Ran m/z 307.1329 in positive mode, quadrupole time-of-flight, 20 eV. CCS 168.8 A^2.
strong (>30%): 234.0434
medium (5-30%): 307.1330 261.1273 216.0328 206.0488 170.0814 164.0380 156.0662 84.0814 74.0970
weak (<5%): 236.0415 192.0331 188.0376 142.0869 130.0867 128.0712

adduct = [M+H]+
formula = C12H22N2O5S
groups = carboxylic acid, amide, sulfonamide, pyrrolidine
smiles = CCN(CC)S(=O)(=O)CC(=O)N1CCC(C)(C(=O)O)C1
